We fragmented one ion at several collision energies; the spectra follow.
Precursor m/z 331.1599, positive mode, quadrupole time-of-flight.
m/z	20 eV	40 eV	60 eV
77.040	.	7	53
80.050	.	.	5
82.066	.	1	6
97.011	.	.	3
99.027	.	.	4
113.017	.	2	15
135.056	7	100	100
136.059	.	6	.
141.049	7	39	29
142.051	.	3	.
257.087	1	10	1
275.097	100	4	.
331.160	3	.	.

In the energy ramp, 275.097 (C13H15N4OS+) starts as the base peak and 135.056 (C7H7N2O+) ends as it.
What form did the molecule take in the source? [M+H]+. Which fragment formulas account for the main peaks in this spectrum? 275.097 C13H15N4OS+; 257.087 C13H13N4S+; 141.049 C6H9N2S+; 135.056 C7H7N2O+; 113.017 C4H5N2S+. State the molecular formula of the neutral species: C17H22N4OS. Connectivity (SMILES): CC(C)(C)n1nc(C2CC2)cc1C(=O)Nc1nc(C2CC2)cs1.
